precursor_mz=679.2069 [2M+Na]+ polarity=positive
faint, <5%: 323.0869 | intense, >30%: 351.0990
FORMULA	C15H13FN6O2
PRECURSOR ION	C30H26F2N12NaO4+
INSTRUMENT	Bruker timsTOF Pro 2
COLLISION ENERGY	20/40/60 eV combined
CCS	249.3
